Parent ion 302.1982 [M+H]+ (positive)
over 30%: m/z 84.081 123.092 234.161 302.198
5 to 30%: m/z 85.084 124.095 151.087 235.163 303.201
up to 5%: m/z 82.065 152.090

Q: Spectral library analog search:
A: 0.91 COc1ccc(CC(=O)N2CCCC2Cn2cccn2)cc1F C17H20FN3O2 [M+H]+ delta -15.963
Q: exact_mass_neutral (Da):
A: 301.1903
Q: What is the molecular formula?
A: C16H23N5O
Q: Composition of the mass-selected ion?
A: C16H24N5O+
Q: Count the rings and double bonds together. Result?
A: 8
Q: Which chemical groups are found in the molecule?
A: amide; piperidine; imidazole; pyrazole
Q: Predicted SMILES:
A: Cc1nn(C)c(C)c1CC(=O)N1CCCC(n2ccnc2)C1
Q: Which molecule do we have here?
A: 1-[3-(1H-imidazol-1-yl)piperidin-1-yl]-2-(1,3,5-trimethyl-1H-pyrazol-4-yl)ethan-1-one
Q: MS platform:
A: Bruker timsTOF Pro 2
Q: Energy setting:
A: stepped 20/40/60 eV
Q: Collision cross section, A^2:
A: 164.3
